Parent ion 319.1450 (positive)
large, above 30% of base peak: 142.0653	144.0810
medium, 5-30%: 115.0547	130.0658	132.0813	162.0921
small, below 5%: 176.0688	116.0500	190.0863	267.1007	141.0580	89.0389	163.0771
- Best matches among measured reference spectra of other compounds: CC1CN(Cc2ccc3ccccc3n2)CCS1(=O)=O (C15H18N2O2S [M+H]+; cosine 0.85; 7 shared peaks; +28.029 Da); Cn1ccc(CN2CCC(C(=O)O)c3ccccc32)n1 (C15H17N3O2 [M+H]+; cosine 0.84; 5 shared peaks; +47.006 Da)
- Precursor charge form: [M+H]+
- Provide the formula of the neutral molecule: C20H18N2O2
- Major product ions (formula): 144.0810 C10H10N+, 142.0653 C10H8N+, 132.0813 C9H10N+, 130.0658 C9H8N+, 115.0547 C9H7+
- DBE: 13
- Predicted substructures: carboxylic acid, tertiary amine, benzene ring, pyridine
- In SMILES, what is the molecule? O=C(O)C1Cc2ccccc2CN1Cc1cncc2ccccc12
- Which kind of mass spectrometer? Bruker timsTOF Pro 2
- Energy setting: 40 eV
- Collision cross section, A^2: 177.6
